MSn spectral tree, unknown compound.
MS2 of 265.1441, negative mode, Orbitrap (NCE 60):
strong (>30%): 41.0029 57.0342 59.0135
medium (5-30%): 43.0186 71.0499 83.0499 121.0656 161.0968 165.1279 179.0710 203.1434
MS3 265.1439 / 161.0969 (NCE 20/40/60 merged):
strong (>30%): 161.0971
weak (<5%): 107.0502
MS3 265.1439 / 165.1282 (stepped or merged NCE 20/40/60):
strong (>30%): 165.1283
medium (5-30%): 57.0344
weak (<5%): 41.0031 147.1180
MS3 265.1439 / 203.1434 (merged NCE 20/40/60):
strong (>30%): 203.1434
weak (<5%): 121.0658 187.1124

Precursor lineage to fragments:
C15H21O4-, minus C4H8O3 gives C11H13O-
C15H21O4-, minus C4H4O3 gives C11H17O-
C15H21O4-, minus CH2O3 gives C14H19O-
adduct: [M-H]-
formula: C15H22O4
smiles: C=C(C(=O)O)C1CCC2(C)CCC(O)C2(C(C)=O)C1
name: Cyperanic acid
main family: Asteraceae
